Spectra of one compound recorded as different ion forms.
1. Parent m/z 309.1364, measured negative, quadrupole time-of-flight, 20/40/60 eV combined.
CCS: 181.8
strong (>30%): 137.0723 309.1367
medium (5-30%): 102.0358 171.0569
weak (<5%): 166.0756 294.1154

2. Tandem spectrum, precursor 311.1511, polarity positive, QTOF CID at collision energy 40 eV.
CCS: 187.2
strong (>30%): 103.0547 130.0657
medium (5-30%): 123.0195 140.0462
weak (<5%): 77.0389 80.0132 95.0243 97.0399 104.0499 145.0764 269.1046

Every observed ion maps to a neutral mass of 310.1437 from 309.1364 as [M-H]-; 310.1438 from 311.1511 as [M+H]+.
1. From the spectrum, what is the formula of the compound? C17H18N4O2
2. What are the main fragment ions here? from the [M-H]- precursor, 294.1154 C16H14N4O2-, 171.0569 C10H7N2O-, 137.0723 C7H9N2O-, 102.0358 C7H4N-
3. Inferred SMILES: c1cc(C(C)NC(=O)c2ccc(=O)n(CCC)n2)ccc1C#N
